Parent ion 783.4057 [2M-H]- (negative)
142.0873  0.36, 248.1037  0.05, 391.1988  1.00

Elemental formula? C19H28N4O5
Note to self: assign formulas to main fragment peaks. 391.1988 C19H27N4O5-; 248.1037 C12H14N3O3-; 142.0873 C7H12NO2-
Molecular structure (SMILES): Cc1nc(N2CCOCC2)[nH]c(=O)c1CCC(=O)NC1(C(=O)O)CCCCC1
Instrument: Bruker timsTOF Pro 2
Which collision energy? 20/40/60 eV combined
CCS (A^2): 263.2
